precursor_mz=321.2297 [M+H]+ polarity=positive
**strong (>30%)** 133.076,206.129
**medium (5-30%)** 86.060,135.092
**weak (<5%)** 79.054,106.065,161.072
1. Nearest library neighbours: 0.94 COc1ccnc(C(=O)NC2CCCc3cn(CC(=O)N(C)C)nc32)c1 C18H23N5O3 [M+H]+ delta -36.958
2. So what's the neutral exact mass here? 320.2212
3. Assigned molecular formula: C17H28N4O2
4. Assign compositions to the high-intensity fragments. 206.129 C11H16N3O+; 135.092 C8H11N2+; 133.076 C8H9N2+; 106.065 C7H8N+; 86.060 C4H8NO+
5. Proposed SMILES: CC(C)CCC(=O)NC1CCCc2cn(CC(=O)N(C)C)nc21
6. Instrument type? Bruker timsTOF Pro 2
7. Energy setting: 40 eV
